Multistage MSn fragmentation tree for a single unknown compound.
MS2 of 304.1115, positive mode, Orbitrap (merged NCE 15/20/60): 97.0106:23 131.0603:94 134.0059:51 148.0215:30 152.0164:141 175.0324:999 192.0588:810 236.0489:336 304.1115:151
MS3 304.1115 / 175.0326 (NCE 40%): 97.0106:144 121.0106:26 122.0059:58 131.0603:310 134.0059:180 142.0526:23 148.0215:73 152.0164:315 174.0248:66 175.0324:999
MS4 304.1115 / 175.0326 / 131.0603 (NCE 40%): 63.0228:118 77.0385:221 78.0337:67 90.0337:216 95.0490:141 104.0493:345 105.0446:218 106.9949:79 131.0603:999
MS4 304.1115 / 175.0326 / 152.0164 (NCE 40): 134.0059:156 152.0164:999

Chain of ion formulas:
C15H18N3O2S+, minus C6H11NO2 gives C9H7N2S+, minus CS gives C8H7N2+
1. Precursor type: [M+H]+
2. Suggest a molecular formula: C15H17N3O2S
3. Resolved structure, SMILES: n1ccnc(CNC(=O)OC2CCCC2)c1-c1ccsc1
